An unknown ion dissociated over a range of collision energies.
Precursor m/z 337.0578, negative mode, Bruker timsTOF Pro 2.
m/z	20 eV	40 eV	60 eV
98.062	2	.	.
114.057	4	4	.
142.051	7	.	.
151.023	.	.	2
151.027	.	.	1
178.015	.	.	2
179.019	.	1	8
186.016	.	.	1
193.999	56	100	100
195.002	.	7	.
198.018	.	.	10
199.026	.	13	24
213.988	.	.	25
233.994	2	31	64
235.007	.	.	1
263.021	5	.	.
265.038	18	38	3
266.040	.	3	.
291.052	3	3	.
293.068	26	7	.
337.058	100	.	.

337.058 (C13H13ClF3N2O3-) dominates at low energy and 193.999 (C7H4ClF3N-) at high energy.
1. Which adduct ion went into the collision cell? [M-H]-
2. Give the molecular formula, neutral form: C13H14ClF3N2O3
3. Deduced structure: CC(C(=O)O)N(C)CC(=O)Nc1ccc(Cl)c(C(F)(F)F)c1
